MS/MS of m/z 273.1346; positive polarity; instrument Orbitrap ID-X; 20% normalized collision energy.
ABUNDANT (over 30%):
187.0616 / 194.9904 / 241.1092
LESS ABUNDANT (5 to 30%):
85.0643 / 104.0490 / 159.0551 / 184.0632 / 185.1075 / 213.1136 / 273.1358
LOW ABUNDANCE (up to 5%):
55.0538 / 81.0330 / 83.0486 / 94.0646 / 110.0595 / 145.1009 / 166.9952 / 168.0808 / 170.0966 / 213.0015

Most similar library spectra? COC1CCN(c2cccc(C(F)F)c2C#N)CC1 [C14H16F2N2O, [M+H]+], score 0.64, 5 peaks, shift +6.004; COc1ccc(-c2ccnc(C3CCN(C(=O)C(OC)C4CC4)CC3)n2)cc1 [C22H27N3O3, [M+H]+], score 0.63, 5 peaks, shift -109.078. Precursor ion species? [M+H]+. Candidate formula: C14H16N4O2. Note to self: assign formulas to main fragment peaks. 241.1092 C13H13N4O+, 213.1136 C12H13N4+, 187.0616 C9H7N4O+, 85.0643 C5H9O+, 81.0330 C5H5O+. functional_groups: amide; methoxy; benzene ring. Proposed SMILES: COC(C(=O)Nc1cn(-c2ccccc2)nn1)C1CC1.
